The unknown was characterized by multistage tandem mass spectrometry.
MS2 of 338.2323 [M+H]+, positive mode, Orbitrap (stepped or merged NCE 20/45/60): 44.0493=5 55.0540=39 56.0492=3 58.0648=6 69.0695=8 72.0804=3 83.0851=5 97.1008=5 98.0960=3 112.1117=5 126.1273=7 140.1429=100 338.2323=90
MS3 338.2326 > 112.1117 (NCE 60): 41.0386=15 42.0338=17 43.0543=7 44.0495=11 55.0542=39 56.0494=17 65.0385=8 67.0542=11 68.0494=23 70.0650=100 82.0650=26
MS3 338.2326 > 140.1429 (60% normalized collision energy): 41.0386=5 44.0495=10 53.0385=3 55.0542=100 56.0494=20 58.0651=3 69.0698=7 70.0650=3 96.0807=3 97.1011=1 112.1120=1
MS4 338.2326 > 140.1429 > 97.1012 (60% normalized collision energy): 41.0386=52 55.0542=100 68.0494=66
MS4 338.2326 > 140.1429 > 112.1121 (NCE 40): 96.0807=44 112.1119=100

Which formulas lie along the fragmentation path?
C19H32NO4+ -(C12H18O4)-> C7H14N+
C19H32NO4+ -(C10H14O4)-> C9H18N+ -(C2H5N)-> C7H13+
C19H32NO4+ -(C10H14O4)-> C9H18N+ -(C2H4)-> C7H14N+
What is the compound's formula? C19H31NO4. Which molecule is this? 1-[2-[2-(2,6-dimethoxyphenoxy)ethoxy]ethyl]-3,5-dimethylpiperidine. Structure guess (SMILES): COc1cccc(OC)c1OCCOCCN1CC(C)CC(C)C1.
